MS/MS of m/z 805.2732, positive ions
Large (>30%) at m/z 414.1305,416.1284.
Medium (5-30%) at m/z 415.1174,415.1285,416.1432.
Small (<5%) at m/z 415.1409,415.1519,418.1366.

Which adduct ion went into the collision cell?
[2M+Na]+
Q: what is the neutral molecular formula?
C18H22ClN5O3
Ion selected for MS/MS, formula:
C36H44Cl2N10NaO6+
MS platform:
Bruker timsTOF Pro 2
CE:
stepped 20/40/60 eV
Collision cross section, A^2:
267.2
